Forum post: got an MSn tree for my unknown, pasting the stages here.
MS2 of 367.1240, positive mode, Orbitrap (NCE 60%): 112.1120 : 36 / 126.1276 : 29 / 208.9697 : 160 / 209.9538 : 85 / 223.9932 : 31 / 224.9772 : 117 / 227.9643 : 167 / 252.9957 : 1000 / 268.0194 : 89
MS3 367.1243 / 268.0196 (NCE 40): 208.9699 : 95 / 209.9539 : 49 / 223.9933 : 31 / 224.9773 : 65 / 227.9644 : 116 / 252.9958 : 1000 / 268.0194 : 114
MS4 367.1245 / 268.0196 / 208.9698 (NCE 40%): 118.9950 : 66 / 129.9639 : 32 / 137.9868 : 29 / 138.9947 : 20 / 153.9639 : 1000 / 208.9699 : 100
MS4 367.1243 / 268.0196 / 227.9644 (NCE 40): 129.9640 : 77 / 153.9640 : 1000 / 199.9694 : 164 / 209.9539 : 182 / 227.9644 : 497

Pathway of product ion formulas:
C18H24ClN2O2S+, minus C6H13N gives C12H11ClNO2S+, minus C3H7O gives C9H4ClNOS+
- Adduct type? [M+H]+
- Best-fit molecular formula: C18H23ClN2O2S
- What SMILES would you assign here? COc1c(C(=O)NCCN2CCCCC2C)sc2cc(Cl)ccc12
